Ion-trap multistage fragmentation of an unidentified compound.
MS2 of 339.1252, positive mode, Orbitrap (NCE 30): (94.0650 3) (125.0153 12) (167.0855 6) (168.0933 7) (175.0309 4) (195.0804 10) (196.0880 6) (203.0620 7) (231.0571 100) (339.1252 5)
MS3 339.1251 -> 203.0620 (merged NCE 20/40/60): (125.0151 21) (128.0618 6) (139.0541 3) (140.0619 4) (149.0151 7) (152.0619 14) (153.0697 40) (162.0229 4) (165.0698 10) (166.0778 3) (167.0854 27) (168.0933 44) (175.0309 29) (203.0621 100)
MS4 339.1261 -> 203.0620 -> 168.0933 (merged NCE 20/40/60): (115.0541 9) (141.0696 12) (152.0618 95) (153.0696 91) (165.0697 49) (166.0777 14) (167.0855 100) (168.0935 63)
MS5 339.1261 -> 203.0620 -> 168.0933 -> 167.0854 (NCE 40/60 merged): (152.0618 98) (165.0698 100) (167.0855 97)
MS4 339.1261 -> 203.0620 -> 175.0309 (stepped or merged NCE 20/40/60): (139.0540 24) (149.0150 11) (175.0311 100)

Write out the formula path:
C20H20ClN2O+ -(C7H8N2O)-> C13H12Cl+ -(Cl)-> C13H12+ -(H)-> C13H11+
C20H20ClN2O+ -(C7H8N2O)-> C13H12Cl+ -(C2H4)-> C11H8Cl+
Adduct: [M+H]+
Formula: C20H19ClN2O
Smiles: Clc1ccccc1COc1cccc(CNCc2cccnc2)c1
